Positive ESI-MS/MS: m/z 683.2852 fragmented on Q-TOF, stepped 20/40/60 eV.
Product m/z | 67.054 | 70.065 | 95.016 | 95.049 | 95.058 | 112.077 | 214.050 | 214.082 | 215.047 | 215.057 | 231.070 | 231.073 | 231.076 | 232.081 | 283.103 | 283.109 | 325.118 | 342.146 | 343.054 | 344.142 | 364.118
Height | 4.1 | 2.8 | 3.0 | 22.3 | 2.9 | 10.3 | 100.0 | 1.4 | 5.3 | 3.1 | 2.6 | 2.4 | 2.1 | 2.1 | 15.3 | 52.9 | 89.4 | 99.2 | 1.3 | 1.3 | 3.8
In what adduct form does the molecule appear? [2M+H]+
Composition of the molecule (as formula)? C18H19N3O4
Major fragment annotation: 342.146 C18H20N3O4+, 325.118 C18H17N2O4+, 283.109 C16H15N2O3+, 214.050 C12H8NO3+, 95.049 C6H7O+
Report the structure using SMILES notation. NC(=O)CC(NC(=O)c1cccc(NC(=O)c2ccco2)c1)C1CC1
